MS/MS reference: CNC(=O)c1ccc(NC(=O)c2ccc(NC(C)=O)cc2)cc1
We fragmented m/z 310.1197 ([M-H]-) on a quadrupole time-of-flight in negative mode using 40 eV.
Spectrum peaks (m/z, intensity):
{92.0506, 69} C6H6N- / {118.0285, 100} C7H4NO- / {134.0609, 32} C8H8NO- / {149.0710, 46} C8H9N2O- / {175.0507, 29} C9H7N2O2- / {268.1120, 3} / {310.1166, 9} C17H16N3O3-
Ion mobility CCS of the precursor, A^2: 182.4
